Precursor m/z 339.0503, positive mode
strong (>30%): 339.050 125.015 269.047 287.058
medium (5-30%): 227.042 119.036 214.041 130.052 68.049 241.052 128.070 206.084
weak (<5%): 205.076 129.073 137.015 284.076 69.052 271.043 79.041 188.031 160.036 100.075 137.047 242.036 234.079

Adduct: [M+H]+
Candidate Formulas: C16H10ClF3N2O (-1.0 ppm), C13H11ClN4O5 (+3.6 ppm), C10H13F2N4O3PS (+4.8 ppm); 58 CHNOPSFCl formulas within 5 ppm
Formula: C16H10ClF3N2O
Fragments: 284.076 C16H10F2N2O+; 269.047 C15H10ClN2O+; 241.052 C14H10ClN2+; 227.042 C10H6F3N2O+; 206.084 C14H10N2+; 205.076 C14H9N2+; 130.052 C8H6N2+
Groups: ketone; benzene ring; pyridine; imidazole; trifluoromethyl; aryl chloride
Smiles: O=C(c1nc(Cc2ccc(Cl)cc2)n2ccccc12)C(F)(F)F
Instrument: Orbitrap ID-X
Collision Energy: NCE 20/45/60 merged
